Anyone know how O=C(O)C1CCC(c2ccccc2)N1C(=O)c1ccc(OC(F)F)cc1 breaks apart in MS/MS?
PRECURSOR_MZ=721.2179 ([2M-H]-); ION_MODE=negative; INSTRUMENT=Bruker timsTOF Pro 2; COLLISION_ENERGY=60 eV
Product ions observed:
144.0824 (80), 185.0420 (94), 212.0532 (999), 288.0833 (209), 360.1058 (136)
Collision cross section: 256.3
